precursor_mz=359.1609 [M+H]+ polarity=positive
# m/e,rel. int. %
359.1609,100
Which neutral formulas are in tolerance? C14H25F3N2O3S (-0.5 ppm), C20H18N6O (-1.6 ppm), C12H20ClFN10 (-2.4 ppm), C11H27ClN6O3S (-4.9 ppm); 36 CHNOPSFCl formulas within 5 ppm
Formula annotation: C20H18N6O
What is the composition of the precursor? C20H19N6O+
Instrument: Orbitrap ID-X
Energy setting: NCE 20%
